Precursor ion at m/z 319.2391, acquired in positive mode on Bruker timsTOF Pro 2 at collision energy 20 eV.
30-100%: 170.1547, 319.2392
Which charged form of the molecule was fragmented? [M+H]+
Precursor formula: C19H31N2O2+
Key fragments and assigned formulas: 170.1547 C10H20NO+
Empirical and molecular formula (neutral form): C19H30N2O2
RDBE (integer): 6
Which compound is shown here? N-(3,4-dimethylphenyl)-2-[4-(2-hydroxyethyl)azepan-1-yl]propanamide
Identify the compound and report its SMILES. Cc1ccc(NC(=O)C(C)N2CCCC(CCO)CC2)cc1C
